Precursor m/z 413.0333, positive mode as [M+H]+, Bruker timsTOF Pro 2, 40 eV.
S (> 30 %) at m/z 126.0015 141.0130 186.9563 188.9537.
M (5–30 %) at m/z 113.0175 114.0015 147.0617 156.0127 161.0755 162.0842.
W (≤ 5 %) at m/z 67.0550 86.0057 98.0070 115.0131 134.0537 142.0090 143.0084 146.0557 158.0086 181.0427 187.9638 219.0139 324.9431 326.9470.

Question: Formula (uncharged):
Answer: C17H18BrFN2O2S
Question: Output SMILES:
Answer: COCc1ncsc1C(=O)NC(CC1CC1)c1cc(F)cc(Br)c1
